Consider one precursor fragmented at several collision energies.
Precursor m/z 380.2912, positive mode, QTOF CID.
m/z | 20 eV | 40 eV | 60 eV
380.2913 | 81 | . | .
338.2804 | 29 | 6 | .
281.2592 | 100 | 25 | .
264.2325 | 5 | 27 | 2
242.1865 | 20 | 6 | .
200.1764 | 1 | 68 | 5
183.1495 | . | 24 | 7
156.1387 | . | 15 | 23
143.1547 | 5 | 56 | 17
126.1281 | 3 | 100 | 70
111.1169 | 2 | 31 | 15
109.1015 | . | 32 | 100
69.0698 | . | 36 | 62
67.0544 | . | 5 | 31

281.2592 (C17H33N2O+) is most intense at low collision energy but is overtaken by 109.1015 (C8H13+) at high collision energy.
- Which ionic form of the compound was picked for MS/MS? [M+H]+
- What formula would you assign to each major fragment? 338.2804 C19H36N3O2+, 281.2592 C17H33N2O+, 264.2325 C17H30NO+, 242.1865 C12H24N3O2+, 200.1764 C10H22N3O+, 183.1495 C10H19N2O+, 156.1387 C9H18NO+, 143.1547 C8H19N2+
- Molecular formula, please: C21H37N3O3
- What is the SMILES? CC(=O)NCC(=O)NCC1CCC(CNC(=O)C2CC(C(C)(C)C)C2)CC1
